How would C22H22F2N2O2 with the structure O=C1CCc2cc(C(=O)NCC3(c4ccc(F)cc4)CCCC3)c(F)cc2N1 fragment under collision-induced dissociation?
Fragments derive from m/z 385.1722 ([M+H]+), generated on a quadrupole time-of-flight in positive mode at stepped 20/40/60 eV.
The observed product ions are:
+++ (>30%) at m/z 109.0451 192.0463 209.0730 385.1728.
++ (5-30%) at m/z 135.0587 136.0567 164.0512 166.0667.
